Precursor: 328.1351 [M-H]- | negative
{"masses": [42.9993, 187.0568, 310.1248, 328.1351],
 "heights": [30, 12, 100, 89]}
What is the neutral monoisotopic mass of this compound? 329.1435. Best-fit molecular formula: C17H20BNO5. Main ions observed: 310.1248 C17H17BNO4-; 187.0568 C10H8BO3-; 42.9993 BO2-. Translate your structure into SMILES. C1(C(=O)NC(Cc2coc3ccccc23)B(O)O)CC2CCC1O2. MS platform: Orbitrap ID-X. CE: NCE 20.
